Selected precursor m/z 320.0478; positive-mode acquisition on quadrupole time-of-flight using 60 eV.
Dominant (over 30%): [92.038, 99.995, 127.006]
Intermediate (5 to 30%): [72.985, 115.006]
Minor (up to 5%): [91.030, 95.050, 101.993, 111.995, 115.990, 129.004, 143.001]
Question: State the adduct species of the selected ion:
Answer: [M+H]+
Question: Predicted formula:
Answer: C11H14ClN3O4S
Question: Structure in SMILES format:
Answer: c1nc(N)c(S(=O)(=O)NC(C)(C(=O)O)C2CC2)cc1Cl
